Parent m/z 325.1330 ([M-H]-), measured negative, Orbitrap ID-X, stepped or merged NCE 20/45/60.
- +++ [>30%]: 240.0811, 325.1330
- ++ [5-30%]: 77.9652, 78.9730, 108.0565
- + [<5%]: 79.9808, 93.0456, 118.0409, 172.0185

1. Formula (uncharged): C14H22N4O3S
2. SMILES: CC(C)NC(=O)NS(=O)(=O)c1cnccc1N1CCCCC1
